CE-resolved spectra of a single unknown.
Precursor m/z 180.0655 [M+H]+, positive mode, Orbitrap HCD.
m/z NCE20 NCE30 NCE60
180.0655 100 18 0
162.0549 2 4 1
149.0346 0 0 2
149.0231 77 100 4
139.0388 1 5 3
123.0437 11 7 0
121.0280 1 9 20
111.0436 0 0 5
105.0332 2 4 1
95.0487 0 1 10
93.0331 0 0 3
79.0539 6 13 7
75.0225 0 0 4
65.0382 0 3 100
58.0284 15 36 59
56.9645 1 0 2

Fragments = 149.0231 C8H5O3+; 123.0437 C7H7O2+; 121.0280 C7H5O2+; 79.0539 C6H7+; 58.0284 C2H4NO+
Formula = C9H9NO3
Name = 3-(methylcarbamoyl)benzoic Acid
Smiles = C(=O)(NC)c1cccc(C(=O)O)c1
